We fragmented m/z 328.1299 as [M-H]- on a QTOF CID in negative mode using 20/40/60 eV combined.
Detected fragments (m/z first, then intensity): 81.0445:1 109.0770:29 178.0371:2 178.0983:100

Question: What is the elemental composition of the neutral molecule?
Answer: C17H19N3O4
Question: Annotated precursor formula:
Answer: C17H18N3O4-
Question: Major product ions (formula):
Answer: 178.0983 C9H12N3O-, 109.0770 C6H9N2-
Question: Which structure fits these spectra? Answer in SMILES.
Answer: CCn1cc(C(=O)N2CCOc3ccccc3C2C(=O)O)c(C)n1
Question: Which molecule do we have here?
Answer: 4-(1-ethyl-3-methyl-1H-pyrazole-4-carbonyl)-2,3,4,5-tetrahydro-1,4-benzoxazepine-5-carboxylic acid
